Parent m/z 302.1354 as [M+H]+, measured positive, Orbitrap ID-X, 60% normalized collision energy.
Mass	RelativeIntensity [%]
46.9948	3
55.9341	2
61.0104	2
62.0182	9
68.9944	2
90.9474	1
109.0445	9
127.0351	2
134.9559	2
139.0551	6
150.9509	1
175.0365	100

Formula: C15H18F3NO2
Smiles: OC1CC2CCC(C1)N2Cc1ccc(OC(F)(F)F)cc1
